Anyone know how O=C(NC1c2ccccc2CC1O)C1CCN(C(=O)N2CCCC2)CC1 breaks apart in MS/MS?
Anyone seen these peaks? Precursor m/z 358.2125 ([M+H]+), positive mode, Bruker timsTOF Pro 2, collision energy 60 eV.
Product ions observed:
67.0543:21 69.0703:10 77.0389:17 79.0544:21 84.0811:87 91.0545:20 94.0651:23 98.0602:77 103.0547:19 105.0701:86 110.0602:25 112.0760:90 115.0546:65 117.0574:17 127.0866:8 132.0810:100 133.0653:97
